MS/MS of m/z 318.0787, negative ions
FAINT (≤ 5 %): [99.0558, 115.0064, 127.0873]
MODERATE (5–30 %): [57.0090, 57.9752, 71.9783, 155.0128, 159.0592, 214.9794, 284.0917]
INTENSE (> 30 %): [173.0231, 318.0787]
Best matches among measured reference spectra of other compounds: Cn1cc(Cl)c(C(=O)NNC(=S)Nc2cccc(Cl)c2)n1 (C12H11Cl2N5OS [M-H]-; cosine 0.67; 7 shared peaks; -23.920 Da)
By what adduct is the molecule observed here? [M-H]-
Give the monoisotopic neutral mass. 319.0870
Elemental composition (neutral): C11H18ClN5O2S
Major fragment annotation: 173.0231 C5H6ClN4O-; 159.0592 C6H11N2OS-; 71.9783 CN2S-
Which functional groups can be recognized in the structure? amide; pyrazole; aryl chloride
Proposed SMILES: CCOCCCNC(=S)NNC(=O)c1nn(C)cc1Cl
Which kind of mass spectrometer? Orbitrap ID-X
CE: merged NCE 20/30/60
